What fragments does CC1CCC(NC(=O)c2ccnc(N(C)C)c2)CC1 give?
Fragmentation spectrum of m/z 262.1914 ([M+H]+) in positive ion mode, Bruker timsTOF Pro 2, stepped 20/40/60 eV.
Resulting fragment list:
	80.050: 4
	94.066: 3
	107.061: 3
	121.077: 4
	122.048: 17
	123.056: 18
	123.093: 3
	150.067: 7
	151.075: 13
	164.083: 10
	166.098: 50
	262.192: 100
